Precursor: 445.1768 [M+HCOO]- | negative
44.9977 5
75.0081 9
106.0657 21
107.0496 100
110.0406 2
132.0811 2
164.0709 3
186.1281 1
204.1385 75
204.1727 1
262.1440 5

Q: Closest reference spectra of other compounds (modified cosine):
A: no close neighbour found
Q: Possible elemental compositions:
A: C21H28F3O2P (+1.7 ppm), C22H25FN2O4 (-3.1 ppm), C22H31ClF2S (-4.3 ppm); 55 CHNOPSFCl formulas within 5 ppm
Q: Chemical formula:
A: C22H25FN2O4
Q: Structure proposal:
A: Cc1cccc(OCC(=O)NC2CCCC(OC(=O)Nc3ccc(F)cc3)C2)c1
Q: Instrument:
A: Orbitrap ID-X
Q: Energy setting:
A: NCE 60
